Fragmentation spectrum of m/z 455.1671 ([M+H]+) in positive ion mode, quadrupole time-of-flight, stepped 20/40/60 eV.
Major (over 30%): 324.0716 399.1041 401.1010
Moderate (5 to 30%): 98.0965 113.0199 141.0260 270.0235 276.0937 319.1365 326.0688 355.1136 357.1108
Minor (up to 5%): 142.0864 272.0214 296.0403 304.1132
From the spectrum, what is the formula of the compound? C21H25ClF2N4O3. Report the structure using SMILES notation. CN(C(=O)OC(C)(C)C)C1CCCN(c2cnn(-c3ccc(F)cc3F)c(=O)c2Cl)C1.
